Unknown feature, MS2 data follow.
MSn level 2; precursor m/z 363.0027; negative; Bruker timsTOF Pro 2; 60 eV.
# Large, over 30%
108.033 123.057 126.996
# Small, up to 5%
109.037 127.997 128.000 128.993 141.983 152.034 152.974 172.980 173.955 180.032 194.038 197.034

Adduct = [M-H]-
Formula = C13H11ClF2N2O4S
Smiles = Cn1cccc(NS(=O)(=O)c2ccc(OC(F)F)c(Cl)c2)c1=O
